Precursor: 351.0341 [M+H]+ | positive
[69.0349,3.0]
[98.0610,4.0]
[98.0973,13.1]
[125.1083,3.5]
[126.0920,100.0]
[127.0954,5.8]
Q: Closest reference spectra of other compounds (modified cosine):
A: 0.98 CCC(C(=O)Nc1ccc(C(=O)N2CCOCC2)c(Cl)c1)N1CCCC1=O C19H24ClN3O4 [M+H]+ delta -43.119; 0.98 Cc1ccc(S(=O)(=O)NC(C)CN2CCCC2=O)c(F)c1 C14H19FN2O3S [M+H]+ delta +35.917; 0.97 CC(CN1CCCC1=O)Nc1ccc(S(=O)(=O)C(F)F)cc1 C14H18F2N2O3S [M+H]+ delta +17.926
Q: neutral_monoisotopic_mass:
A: 350.0259
Q: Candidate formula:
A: C13H16Cl2N2O3S
Q: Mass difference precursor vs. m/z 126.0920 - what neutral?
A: C6H5Cl2NO2S
Q: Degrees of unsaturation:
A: 6
Q: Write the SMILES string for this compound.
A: CC(CN1CCCC1=O)NS(=O)(=O)c1c(Cl)cccc1Cl
Q: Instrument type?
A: Bruker timsTOF Pro 2
Q: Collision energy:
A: 40 eV
Q: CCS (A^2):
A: 169.2
